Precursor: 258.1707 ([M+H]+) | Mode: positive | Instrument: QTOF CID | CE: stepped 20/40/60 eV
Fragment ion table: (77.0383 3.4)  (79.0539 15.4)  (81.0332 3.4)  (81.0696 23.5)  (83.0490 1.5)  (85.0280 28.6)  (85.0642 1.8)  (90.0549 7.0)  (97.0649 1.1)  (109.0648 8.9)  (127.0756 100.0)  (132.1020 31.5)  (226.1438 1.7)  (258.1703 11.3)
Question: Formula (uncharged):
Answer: C13H23NO4
Question: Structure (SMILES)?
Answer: COC(=O)CN(C(=O)CCC1CCCO1)C(C)C
